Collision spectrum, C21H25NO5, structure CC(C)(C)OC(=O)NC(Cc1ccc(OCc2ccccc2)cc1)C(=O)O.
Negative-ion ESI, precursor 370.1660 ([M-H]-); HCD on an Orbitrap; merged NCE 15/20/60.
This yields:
strong (>30%): 296.0906 [C17H14NO4-]
medium (5-30%): 41.9979 [CNO-] 106.0415 [C7H6O-] 117.0336 [C8H5O-] 118.0414 [C8H6O-] 253.0851 [C16H13O3-]
weak (<5%): 121.0285 162.0309 [C9H6O3-] 197.0956 [C14H13O-]
